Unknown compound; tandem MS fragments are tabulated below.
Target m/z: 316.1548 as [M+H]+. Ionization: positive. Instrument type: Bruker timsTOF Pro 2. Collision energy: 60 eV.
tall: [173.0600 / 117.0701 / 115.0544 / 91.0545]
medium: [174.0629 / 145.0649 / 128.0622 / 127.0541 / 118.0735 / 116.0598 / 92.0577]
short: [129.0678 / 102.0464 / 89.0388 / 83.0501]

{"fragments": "173.0600 C11H9O2+; 117.0701 C9H9+; 115.0544 C9H7+", "formula": "C18H21NO4", "rdbe": "9", "smiles": "Cc1c(C(=O)N2CCOC3COCCC32)oc2c(C)cccc12"}
